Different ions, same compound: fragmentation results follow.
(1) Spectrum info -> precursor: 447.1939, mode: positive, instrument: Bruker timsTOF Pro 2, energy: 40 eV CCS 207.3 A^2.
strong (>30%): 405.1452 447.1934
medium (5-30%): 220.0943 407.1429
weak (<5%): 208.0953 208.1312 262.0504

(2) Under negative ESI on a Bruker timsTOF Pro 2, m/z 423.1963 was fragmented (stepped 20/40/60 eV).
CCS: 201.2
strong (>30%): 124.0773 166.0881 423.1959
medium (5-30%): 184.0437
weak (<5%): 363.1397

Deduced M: 424.2047 from 447.1939 as [M+Na]+, 424.2036 from 423.1963 as [M-H]-.
Q: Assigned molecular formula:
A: C21H32N2O5S
Q: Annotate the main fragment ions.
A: from the [M+Na]+ precursor, 405.1452 C18H26N2NaO5S+, 220.0943 C10H15NNaO3+, 208.1312 C10H19NNaO2+
Q: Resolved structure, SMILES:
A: Cc1ccc(C)c(S(=O)(=O)NCCC(=O)N2CCCC(CC(=O)OC(C)C)C2)c1
